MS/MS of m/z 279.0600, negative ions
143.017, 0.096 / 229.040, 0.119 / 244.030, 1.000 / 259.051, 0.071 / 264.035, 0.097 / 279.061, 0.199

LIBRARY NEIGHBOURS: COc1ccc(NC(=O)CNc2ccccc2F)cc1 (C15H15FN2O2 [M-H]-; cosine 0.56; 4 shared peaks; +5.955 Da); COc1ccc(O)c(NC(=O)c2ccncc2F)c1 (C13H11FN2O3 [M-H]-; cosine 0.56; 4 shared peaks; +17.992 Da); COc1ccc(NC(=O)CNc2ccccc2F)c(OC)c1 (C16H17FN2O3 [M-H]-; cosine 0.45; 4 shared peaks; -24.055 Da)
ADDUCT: [M-H]-
FORMULA: C13H10F2N2O3
FRAGMENTS: 264.035 C12H6F2N2O3-; 244.030 C12H5FN2O3-
SMILES: c1(F)cc(OC)c(F)cc1NC(=O)c1ncccc1O
INSTRUMENT: Bruker timsTOF Pro 2
COLLISION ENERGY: 20 eV
CCS: 157.8
